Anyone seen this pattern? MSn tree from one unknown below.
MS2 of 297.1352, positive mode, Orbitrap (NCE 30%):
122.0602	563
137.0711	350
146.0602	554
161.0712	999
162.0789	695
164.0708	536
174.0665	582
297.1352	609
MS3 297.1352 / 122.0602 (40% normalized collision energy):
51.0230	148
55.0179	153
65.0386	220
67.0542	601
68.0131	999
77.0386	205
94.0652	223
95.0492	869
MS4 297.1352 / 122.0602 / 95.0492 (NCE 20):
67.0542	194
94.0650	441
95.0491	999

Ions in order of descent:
C16H17N4O2+, minus C9H9N3O gives C7H8NO+, minus CHN gives C6H7O+
{"adduct": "[M+H]+", "formula": "C16H16N4O2", "smiles": "Cc1cc(N=Nc2ccc3c(c2)CCC(=O)N3)c(N)cc1O"}
